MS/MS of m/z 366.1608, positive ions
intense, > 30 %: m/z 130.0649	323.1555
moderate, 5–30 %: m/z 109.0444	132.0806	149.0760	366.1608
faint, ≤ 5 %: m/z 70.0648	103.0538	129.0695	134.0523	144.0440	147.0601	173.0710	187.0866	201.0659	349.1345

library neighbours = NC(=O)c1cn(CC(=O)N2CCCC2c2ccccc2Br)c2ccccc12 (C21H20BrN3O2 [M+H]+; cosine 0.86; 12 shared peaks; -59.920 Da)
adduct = [M+H]+
formula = C21H20FN3O2
groups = amide; benzene ring; indole; pyrrolidine; aryl fluoride
smiles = NC(=O)c1cn(CC(=O)N2CCCC2c2ccc(F)cc2)c2ccccc12
instrument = Orbitrap ID-X
collision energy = NCE 20/30/60 merged
